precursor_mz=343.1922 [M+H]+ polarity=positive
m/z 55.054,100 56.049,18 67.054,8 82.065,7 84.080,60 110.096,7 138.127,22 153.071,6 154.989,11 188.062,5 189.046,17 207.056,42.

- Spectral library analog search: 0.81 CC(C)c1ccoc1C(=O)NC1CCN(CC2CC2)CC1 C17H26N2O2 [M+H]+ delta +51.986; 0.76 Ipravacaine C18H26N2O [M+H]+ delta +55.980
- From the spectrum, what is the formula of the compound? C19H23FN4O
- Please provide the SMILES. O=C(NC1CCN(CC2CC2)CC1)c1ccn(-c2ccc(F)cc2)n1
- Which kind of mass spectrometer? Orbitrap ID-X
- Collision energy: NCE 60%
